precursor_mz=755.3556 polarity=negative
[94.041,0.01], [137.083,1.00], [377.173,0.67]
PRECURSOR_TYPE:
[2M-H]-
Monoisotopic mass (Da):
378.1804
Formula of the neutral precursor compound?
C20H22N6O2
What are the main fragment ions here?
377.173 C20H21N6O2-; 137.083 C6H9N4-
Sum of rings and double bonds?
13
Deduced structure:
Cc1cccc(Oc2ccc(NC(=O)N3CCC(c4nnc[nH]4)C3)cn2)c1C
MS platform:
Bruker timsTOF Pro 2
Collision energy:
stepped 20/40/60 eV
CCS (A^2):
279.8
